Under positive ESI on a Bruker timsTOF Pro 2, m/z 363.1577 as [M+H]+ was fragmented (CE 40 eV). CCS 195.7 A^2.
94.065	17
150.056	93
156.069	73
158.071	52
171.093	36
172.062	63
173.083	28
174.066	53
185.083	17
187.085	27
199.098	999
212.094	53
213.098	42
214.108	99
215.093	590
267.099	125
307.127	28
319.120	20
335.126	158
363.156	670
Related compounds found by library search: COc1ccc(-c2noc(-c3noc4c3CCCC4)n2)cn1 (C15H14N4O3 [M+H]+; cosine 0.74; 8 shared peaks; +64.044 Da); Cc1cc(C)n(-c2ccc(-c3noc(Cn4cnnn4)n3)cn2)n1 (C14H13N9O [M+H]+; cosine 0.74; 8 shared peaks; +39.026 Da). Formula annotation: C19H18N6O2. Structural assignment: Cc1cc(C)n(-c2ccc(-c3noc(-c4noc5c4CCCC5)n3)cn2)n1.
